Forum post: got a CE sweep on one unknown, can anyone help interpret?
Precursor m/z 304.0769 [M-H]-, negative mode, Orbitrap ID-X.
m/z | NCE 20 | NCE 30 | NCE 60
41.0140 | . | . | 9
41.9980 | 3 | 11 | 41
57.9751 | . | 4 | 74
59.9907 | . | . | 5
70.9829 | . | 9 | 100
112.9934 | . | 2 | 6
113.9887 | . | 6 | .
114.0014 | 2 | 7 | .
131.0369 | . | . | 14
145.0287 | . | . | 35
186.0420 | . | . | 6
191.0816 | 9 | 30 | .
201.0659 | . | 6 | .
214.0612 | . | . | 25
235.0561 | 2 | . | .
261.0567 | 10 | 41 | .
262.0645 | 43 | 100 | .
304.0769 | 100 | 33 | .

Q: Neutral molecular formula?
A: C14H15N3O3S
Q: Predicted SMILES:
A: C(Sc1nc(=O)c(Cc2ccc(OC)cc2)n[nH]1)C(C)=O
